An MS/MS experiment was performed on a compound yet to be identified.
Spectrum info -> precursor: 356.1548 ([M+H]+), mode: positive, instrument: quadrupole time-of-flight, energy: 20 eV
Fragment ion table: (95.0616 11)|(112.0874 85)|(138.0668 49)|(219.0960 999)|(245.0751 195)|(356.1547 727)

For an [M+H]+ ion, the uncharged species has mass 356.1548 - 1.0073 = 355.1475 Da.
Formula: C18H21N5OS, +2.4 ppm, RDBE 11 (one of 59 candidates at 10 ppm).
The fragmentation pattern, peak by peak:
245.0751 C13H13N2OS+, loss of C5H9N3
219.0960 C12H15N2S+, loss of C6H7N3O
138.0668 C6H8N3O+, loss of C12H14N2S
112.0874 C5H10N3+, loss of C13H12N2OS
Everything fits Cc1ccc(Cc2sc(NC(=O)Nc3c(C)n[nH]c3C)nc2C)cc1, a C18H21N5OS molecule.
